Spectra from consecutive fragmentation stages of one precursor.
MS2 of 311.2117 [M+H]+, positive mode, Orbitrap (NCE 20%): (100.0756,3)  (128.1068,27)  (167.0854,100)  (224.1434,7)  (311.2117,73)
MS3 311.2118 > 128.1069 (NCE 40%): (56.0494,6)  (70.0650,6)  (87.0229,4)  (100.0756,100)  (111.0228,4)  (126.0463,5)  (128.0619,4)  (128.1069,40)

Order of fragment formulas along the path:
C20H27N2O+ -(C13H13N)-> C7H14NO+
Q: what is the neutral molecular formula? C20H26N2O
Can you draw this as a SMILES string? C(CCN1CCOCC1)NCc1ccc(-c2ccccc2)cc1
